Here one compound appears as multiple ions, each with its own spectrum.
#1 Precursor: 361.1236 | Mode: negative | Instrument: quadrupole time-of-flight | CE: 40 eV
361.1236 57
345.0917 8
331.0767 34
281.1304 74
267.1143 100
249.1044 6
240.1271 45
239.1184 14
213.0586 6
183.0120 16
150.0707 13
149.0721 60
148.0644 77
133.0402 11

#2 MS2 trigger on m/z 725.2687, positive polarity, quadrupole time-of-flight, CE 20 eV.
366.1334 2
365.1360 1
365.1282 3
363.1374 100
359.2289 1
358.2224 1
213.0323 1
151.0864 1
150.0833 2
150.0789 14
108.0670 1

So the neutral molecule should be 362.1309 from 361.1236 as [M-H]-; 362.1307 from 725.2687 as [2M+H]+.
What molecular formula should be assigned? C18H22N2O4S. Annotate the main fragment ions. from the [M-H]- precursor, 345.0917 C17H17N2O4S-; 331.0767 C16H15N2O4S-; 149.0721 C8H9N2O-; 148.0644 C8H8N2O-; 133.0402 C7H5N2O-. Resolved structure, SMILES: COc1ccc(C(C)C)cc1S(=O)(=O)Nc1ccc(NC(C)=O)cc1.
